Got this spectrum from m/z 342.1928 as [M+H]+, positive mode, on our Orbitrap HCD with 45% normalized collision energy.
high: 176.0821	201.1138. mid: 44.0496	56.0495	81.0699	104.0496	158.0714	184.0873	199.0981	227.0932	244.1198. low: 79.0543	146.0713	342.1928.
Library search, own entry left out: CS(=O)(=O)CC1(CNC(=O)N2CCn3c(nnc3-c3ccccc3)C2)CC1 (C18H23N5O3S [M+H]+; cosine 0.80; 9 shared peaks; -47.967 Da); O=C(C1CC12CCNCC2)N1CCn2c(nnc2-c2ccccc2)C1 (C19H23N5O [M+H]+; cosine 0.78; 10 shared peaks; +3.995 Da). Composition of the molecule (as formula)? C18H23N5O2. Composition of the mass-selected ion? C18H24N5O2+. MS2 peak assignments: 244.1198 C12H14N5O+, 227.0932 C12H11N4O+, 201.1138 C11H13N4+, 184.0873 C11H10N3+, 158.0714 C9H8N3+, 104.0496 C7H6N+, 81.0699 C6H9+, 44.0496 C2H6N+. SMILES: c1ccccc1-c1nnc2n1CCN(C(=O)NC1CCC(O)CC1)C2.
